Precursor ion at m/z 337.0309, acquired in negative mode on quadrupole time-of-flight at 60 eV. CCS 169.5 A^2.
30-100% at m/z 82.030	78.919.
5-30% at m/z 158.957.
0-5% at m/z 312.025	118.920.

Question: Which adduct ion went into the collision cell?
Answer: [M-H]-
Question: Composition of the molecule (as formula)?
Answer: C13H15BrN4O2
Question: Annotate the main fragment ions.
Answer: 158.957 C4H4BrN2-, 82.030 C4H4NO-, 78.919 Br-
Question: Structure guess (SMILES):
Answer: Cc1cc(C2CCCN2C(=O)c2[nH]nc(C)c2Br)no1
Question: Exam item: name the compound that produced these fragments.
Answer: 3-[1-(4-bromo-3-methyl-1H-pyrazole-5-carbonyl)pyrrolidin-2-yl]-5-methyl-1,2-oxazole
